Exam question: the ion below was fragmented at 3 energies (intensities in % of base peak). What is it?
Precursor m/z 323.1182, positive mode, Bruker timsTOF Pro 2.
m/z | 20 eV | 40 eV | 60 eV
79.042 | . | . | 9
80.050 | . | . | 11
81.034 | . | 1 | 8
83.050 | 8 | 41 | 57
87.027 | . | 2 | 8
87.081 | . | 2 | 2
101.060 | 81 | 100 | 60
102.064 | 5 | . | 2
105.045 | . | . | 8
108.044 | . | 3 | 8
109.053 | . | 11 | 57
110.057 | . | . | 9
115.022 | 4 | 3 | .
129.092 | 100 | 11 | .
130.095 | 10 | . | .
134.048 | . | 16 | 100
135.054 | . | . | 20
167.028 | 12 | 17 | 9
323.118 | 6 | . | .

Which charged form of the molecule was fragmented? [M+H]+
Give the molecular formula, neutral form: C14H18N4O3S
Which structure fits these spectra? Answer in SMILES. c1cc(O)ccc1-n1nnnc1SC(C)CCC(=O)OCC
